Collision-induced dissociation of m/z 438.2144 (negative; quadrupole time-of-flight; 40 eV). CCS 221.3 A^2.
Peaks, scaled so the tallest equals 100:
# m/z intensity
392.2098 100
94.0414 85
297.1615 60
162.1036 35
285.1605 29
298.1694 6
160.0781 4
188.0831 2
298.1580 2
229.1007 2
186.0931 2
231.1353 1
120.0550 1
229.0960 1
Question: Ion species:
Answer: [M+HCOO]-
Question: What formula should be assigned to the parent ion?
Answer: C23H28N5O4-
Question: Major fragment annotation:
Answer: 392.2098 C22H26N5O2-; 297.1615 C18H21N2O2-; 94.0414 C4H4N3-
Question: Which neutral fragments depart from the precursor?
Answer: CH2O2 (formic acid from the adduct) to 392.2098
Question: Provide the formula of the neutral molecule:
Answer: C22H27N5O2
Question: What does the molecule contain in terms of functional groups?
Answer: amide, lactam, aniline nitrogen, benzene ring, piperidine
Question: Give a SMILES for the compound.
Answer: C1CC(C(=O)NC(C)c2ccc(N3CCCC3=O)cc2)CCN1c1cnccn1
